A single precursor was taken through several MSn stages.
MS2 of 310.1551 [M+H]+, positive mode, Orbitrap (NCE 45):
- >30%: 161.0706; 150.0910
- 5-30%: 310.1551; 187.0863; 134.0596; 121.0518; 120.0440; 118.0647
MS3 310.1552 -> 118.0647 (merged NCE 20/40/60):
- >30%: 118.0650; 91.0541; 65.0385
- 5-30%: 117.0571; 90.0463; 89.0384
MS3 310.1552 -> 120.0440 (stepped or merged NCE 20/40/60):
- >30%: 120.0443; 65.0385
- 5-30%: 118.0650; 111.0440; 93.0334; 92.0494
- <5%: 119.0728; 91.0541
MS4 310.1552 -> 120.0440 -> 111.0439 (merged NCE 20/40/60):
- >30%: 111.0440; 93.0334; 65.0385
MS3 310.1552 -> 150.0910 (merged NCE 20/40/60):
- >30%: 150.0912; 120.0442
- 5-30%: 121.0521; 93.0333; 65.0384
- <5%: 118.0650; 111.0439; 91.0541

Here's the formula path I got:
C18H20N3O2+ -(C10H12N2O2)-> C8H8N+
C18H20N3O2+ -(C11H14N2O)-> C7H6NO+
C18H20N3O2+ -(C9H8N2O)-> C9H12NO+
- Which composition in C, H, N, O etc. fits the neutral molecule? C18H19N3O2
- Structure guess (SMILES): COc1ccccc1N1CCN(c2nc3ccccc3o2)CC1
